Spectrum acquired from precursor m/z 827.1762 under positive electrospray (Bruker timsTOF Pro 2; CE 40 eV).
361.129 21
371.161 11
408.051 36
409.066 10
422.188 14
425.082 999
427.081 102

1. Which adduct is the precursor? [2M+Na]+
2. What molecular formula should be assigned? C17H18N6O2S2
